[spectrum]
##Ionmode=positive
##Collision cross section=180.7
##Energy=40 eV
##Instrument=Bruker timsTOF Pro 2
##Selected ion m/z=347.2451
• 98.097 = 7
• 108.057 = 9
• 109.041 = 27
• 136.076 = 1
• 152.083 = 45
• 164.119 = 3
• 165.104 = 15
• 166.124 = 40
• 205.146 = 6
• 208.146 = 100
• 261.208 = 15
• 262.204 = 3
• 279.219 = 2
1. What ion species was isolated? [M+H]+
2. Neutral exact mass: 346.2369
3. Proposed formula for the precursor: C19H31N4O2+
4. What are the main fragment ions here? 208.146 C11H18N3O+, 166.124 C10H16NO+, 152.083 C7H10N3O+
5. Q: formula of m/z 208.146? C11H18N3O+
6. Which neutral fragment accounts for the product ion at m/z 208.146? C8H13NO
7. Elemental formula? C19H30N4O2
8. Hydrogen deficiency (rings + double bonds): 7
9. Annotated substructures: amide; piperazine; pyrazole
10. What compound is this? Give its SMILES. CCC(C)n1nc(C(=O)N2CCN(C(=O)C3CC3)CC2(C)C)cc1C
